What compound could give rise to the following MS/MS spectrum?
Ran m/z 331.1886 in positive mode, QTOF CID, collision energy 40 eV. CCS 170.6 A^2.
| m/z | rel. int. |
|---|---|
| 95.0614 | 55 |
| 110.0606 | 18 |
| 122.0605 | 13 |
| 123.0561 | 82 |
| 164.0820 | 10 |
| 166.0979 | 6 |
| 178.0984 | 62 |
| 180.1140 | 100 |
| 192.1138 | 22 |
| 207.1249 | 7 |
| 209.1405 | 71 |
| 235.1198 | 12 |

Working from [M+H]+: M = 331.1886 - 1.0073 = 330.1813 Da.
Accurate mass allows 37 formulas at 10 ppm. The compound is C16H22N6O2 (+2.7 ppm, 9 rings plus double bonds).
Fragment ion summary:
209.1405 C10H17N4O+, loss of C6H6N2O
180.1140 C9H14N3O+, loss of C7H9N3O
178.0984 C9H12N3O+, loss of C7H11N3O
123.0561 C6H7N2O+, loss of C10H16N4O
95.0614 C5H7N2+, loss of C11H16N4O2
Fragment-to-structure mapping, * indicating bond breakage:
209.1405 *N1CCC(c2cc(O)nc(N(C)C)n2)C1
123.0561 *C(=O)Cc1ccnn1C
95.0614 *Cc1ccnn1C
The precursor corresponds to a C16H22N6O2 species with structure CN(C)c1nc(O)cc(C2CCN(C(=O)Cc3ccnn3C)C2)n1.
